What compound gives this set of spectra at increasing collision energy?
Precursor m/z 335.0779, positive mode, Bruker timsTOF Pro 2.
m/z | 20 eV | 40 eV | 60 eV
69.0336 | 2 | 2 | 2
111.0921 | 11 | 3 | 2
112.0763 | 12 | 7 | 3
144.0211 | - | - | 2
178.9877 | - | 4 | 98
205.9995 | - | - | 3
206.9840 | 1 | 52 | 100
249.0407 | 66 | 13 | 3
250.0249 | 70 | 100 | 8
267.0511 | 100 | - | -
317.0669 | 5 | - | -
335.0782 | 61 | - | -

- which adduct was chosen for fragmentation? [M+H]+
- Neutral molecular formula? C14H14ClF3N2O2
- Structure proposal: O=C(NCCNC(=O)C1CC1)c1cc(Cl)cc(C(F)(F)F)c1
